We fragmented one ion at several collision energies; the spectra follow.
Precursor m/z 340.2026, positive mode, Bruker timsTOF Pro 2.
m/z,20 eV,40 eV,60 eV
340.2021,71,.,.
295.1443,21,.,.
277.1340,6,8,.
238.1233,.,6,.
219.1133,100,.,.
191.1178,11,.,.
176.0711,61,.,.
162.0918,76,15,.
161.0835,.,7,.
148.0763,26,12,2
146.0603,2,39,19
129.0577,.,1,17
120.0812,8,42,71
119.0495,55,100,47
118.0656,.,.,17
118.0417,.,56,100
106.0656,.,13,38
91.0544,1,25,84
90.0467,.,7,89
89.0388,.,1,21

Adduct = [M+H]+
Formula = C20H25N3O2
Smiles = CCc1ccccc1NC(=O)CNC(=O)c1ccc(CN(C)C)cc1
